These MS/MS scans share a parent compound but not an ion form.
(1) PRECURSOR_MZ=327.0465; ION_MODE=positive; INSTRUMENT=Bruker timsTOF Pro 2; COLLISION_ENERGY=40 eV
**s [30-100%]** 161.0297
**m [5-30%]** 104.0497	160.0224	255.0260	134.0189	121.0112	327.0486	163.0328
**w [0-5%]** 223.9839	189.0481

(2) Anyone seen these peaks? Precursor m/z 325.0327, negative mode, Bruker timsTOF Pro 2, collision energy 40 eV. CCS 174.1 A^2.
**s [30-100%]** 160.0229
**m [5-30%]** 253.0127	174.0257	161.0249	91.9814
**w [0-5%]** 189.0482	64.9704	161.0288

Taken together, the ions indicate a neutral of 326.0392 from 327.0465 as [M+H]+; 326.0400 from 325.0327 as [M-H]-.
Q: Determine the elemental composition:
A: C13H14N2O4S2
Q: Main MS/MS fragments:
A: from the [M-H]- precursor, 253.0127 C10H9N2O2S2-; 160.0229 C9H6NS-; 91.9814 CH2NO2S-
Q: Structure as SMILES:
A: CC(C(=O)O)N(C)S(=O)(=O)c1csc(-c2ccccc2)n1
